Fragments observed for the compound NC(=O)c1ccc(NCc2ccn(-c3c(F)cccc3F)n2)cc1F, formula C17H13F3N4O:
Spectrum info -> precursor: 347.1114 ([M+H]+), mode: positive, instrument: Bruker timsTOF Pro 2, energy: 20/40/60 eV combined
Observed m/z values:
Masse 120.0248, Int. 0.03 "C7H3FN+"; Masse 138.0352, Int. 0.06 "C7H5FNO+"; Masse 140.0310, Int. 0.13; Masse 153.0390, Int. 0.14; Masse 166.0466, Int. 0.06; Masse 173.0514, Int. 0.04 "C10H6FN2+"; Masse 193.0582, Int. 1.00; Masse 304.1060, Int. 0.05 "C16H13F3N3+"; Masse 330.0853, Int. 0.14 "C17H11F3N3O+"; Masse 347.1118, Int. 0.06 "C17H14F3N4O+"
